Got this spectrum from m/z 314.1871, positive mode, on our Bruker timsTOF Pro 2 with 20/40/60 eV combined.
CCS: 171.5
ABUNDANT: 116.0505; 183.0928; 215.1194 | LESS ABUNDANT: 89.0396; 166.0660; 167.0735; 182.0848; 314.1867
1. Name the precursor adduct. [M+H]+
2. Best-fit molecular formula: C18H23N3O2
3. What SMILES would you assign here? COC1CC(C(=O)N2CCCC2)N(Cc2ccccc2C#N)C1
